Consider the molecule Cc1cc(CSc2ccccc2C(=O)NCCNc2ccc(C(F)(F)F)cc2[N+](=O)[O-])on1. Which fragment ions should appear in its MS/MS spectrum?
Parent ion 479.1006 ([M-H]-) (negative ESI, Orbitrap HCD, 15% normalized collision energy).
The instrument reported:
150.002   15; 189.028   57 <C7H4F3N2O->; 200.020   10; 201.028   100 <C8H4F3N2O->; 210.028   11; 212.044   20 <C9H5F3N3->; 213.028   20 <C9H4F3N2O->; 248.065   15 <C9H9F3N3O2->; 314.054   10; 348.041   19; 382.047   47; 479.099   51 <C21H18F3N4O4S->
